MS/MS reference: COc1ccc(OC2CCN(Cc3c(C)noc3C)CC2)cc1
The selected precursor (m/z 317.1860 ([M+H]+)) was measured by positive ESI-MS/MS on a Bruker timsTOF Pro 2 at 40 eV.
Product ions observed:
Large: 68.0495 [C4H6N+] 110.0602 [C6H8NO+] 84.0808 [C5H10N+] | Small: 208.1343 [C12H18NO2+] 82.0655 [C5H8N+]
